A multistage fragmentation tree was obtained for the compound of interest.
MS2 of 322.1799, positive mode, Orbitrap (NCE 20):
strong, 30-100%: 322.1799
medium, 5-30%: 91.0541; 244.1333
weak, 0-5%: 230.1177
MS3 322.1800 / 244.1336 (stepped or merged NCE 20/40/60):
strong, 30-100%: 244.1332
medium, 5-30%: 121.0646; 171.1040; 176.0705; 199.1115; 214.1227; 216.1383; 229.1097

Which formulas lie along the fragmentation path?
C21H24NO2+, minus C6H6 gives C15H18NO2+
1. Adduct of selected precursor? [M+H]+
2. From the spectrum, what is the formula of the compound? C21H23NO2
3. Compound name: 5-benzyl-8-methoxy-1,3,4,4a,5,10b-hexahydro-6(2H)-phenanthridinone
4. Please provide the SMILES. C12CCCCC1c1ccc(OC)cc1C(=O)N2Cc1ccccc1
